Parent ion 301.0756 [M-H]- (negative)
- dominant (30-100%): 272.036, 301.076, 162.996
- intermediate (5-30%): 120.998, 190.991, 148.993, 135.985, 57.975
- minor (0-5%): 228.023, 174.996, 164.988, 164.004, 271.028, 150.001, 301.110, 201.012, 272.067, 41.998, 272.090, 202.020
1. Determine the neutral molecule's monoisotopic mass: 302.0837
2. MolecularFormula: C14H14N4O2S
3. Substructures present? amide, benzene ring, pyrazole, thiazole
4. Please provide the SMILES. CCOc1ccc2nc(NC(=O)c3ccnn3C)sc2c1
5. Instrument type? Orbitrap ID-X
6. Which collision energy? NCE 20/30/45/60 merged
